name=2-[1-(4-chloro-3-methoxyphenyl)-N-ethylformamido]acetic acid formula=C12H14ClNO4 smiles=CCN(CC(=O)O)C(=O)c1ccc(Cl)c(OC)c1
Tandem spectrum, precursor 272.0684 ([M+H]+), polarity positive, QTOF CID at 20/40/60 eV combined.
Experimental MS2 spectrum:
|mz|Abund|
|-----|-----|
|75.0237|0.058|
|77.0388|0.233|
|78.0463|0.037|
|111.0001|0.195|
|113.0167|0.042|
|125.9874|0.229|
|141.0112|0.227|
|169.0061|1.000|
